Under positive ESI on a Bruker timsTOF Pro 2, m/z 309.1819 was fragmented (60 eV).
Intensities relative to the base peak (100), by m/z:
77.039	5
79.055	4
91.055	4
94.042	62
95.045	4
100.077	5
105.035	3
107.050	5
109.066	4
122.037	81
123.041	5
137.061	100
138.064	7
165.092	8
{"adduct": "[M+H]+", "precursor_ion": "C16H25N2O4+", "fragments": "165.092 C10H13O2+, 137.061 C8H9O2+, 122.037 C7H6O2+, 107.050 C7H7O+, 100.077 C5H10NO+, 94.042 C6H6O+, 79.055 C6H7+, 77.039 C6H5+", "formula": "C16H24N2O4", "rdbe": "6", "smiles": "CCOc1cc(CNC(=O)C2NCCOC2C)ccc1OC"}
